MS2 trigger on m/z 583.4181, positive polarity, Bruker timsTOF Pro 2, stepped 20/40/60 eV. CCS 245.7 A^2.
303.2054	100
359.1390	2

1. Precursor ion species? [2M+Na]+
2. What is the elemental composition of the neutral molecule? C16H28N2O2
